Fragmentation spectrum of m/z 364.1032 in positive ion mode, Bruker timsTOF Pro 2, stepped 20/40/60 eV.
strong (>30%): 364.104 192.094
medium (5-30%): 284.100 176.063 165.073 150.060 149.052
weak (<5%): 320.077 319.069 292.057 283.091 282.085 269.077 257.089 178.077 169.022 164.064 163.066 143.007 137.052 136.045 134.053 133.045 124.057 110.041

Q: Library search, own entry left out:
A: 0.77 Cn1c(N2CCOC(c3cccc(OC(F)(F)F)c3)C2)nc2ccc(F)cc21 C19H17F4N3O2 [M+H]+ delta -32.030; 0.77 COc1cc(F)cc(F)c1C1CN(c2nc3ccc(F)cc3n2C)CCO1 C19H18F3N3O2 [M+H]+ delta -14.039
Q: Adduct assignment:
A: [M+H]+
Q: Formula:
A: C18H16ClF2N3O
Q: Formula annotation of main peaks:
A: 284.100 C16H12F2N3+; 165.073 C10H10FO+
Q: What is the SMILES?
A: Cn1c(N2CCOC(c3ccc(F)cc3Cl)C2)nc2ccc(F)cc21
